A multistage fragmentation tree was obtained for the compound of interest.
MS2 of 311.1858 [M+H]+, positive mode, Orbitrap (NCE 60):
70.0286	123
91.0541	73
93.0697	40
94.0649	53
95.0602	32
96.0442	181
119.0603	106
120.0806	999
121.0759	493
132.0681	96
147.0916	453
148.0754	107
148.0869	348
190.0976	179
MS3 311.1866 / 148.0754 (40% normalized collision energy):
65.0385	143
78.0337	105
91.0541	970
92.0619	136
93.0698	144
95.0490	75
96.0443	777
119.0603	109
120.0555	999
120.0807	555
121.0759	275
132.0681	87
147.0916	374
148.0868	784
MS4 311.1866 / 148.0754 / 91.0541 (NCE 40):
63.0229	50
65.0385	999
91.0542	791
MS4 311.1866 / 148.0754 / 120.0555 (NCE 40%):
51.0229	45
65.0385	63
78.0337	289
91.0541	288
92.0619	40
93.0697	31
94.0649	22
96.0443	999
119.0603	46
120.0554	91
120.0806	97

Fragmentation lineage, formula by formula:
C18H23N4O+, minus C9H13N3 gives C9H10NO+, minus C2H3NO gives C7H7+
1. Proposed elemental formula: C18H22N4O
2. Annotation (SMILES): Cc1ccc(N(C)C(=O)N2CCN(c3ccccn3)CC2)cc1
